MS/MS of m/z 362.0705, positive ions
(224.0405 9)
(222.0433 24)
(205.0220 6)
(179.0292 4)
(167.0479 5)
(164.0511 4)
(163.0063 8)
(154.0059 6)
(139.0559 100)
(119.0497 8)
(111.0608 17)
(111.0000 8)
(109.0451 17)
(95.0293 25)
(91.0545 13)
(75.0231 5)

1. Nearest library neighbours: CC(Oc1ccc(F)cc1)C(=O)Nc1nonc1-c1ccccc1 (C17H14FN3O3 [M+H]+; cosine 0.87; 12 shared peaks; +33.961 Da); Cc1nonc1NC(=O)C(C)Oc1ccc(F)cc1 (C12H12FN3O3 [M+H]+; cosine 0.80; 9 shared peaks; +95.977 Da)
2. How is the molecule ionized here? [M+H]+
3. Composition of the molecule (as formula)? C17H13ClFN3O3
4. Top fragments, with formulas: 222.0433 C10H9ClN3O+; 163.0063 C8H4ClN2+; 139.0559 C8H8FO+; 119.0497 C8H7O+; 111.0608 C7H8F+; 109.0451 C7H6F+; 95.0293 C6H4F+; 91.0545 C7H7+
5. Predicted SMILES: CC(Oc1ccc(F)cc1)C(=O)Nc1nonc1-c1ccc(Cl)cc1
6. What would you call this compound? N-[4-(4-chlorophenyl)-1,2,5-oxadiazol-3-yl]-2-(4-fluorophenoxy)propanamide
7. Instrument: Bruker timsTOF Pro 2
8. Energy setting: 20/40/60 eV combined
9. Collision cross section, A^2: 179.4
